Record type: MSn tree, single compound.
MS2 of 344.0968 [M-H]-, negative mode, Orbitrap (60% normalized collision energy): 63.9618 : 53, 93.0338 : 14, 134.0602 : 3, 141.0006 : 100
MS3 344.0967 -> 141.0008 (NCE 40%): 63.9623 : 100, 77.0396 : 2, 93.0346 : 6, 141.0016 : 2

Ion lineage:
C18H18NO4S- -(C12H13NO2)-> C6H5O2S-
1. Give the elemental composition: C18H19NO4S
2. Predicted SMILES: C(=O)(CCCS(=O)(=O)c1ccccc1)Nc1cccc(C(C)=O)c1
